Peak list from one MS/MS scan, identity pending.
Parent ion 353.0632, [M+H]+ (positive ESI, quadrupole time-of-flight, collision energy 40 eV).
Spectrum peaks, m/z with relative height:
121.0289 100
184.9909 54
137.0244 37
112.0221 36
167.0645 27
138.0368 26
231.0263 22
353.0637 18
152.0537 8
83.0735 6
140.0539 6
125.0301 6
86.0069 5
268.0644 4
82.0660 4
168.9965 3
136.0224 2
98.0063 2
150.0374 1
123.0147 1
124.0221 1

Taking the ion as [M+H]+, the neutral mass is 353.0632 - 1.0073 = 352.0559 Da.
Only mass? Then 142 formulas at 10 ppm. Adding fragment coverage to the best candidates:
C12H17FN2O5S2 -1.0 ppm, 100%
C16H12N6S2 -1.6 ppm, 100%
C15H16N2O4S2 +2.2 ppm, 100%
C18H13ClN4S +2.8 ppm, 100%
Fragment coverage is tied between C15H16N2O4S2 and C16H12N6S2; the assignment is C15H16N2O4S2 (+2.2 ppm, RDBE 9).
Fragment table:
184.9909 C7H5O4S+, loss of C8H12N2S
167.0645 C8H11N2S+, loss of C7H6O4S
138.0368 C7H8NS+, loss of C8H9NO4S
121.0289 C7H5O2+, loss of C8H12N2O2S2
112.0221 C5H6NS+, loss of C10H11NO4S
Hit: 1-(1,3-dioxaindane-5-sulfonyl)-3-(1,3-thiazol-2-yl)piperidine, C15H16N2O4S2, O=S(=O)(c1ccc2c(c1)OCO2)N1CCCC(c2nccs2)C1
